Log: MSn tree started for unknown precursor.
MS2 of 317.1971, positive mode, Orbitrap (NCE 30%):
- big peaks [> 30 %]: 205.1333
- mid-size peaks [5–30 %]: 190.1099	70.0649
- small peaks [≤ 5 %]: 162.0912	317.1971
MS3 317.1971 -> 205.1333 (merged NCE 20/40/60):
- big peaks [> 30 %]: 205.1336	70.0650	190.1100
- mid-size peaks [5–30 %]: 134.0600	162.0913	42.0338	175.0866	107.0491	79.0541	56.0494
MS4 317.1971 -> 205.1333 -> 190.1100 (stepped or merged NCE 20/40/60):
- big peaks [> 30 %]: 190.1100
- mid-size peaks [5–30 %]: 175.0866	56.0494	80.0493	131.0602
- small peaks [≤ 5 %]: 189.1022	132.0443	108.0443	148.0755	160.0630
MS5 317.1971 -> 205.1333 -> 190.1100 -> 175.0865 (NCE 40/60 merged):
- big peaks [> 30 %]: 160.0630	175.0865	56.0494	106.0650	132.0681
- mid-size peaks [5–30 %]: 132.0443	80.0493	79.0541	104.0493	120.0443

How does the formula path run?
C17H25N4O2+ -(C5H8N2O)-> C12H17N2O+ -(CH3)-> C11H14N2O+ -(CH3)-> C10H11N2O+
1. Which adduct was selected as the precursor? [M+H]+
2. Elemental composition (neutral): C17H24N4O2
3. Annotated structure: COc1ccccc1N1CCN(Cc2nc(C(C)C)no2)CC1
